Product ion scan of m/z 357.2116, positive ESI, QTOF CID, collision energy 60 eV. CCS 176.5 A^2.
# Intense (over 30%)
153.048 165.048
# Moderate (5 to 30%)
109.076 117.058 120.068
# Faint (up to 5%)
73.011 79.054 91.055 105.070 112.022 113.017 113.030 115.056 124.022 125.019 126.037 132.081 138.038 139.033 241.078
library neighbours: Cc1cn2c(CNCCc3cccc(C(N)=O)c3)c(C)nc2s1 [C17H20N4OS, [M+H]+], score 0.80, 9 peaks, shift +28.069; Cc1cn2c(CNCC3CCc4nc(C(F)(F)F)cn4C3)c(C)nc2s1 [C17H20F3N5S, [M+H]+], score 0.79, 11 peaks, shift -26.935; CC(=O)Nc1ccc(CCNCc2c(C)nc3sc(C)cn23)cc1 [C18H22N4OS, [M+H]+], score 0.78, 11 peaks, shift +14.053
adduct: [M+H]+
formula: C20H28N4S
fragments: 165.048 C8H9N2S+, 153.048 C7H9N2S+, 139.033 C6H7N2S+, 117.058 C8H7N+, 105.070 C8H9+
diagnostic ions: 91.055 = benzyl/tropylium
name: ({4-[(diethylamino)methyl]phenyl}methyl)({2,6-dimethylimidazo[2,1-b][1,3]thiazol-5-yl}methyl)amine
smiles: CCN(CC)Cc1ccc(CNCc2c(C)nc3sc(C)cn23)cc1
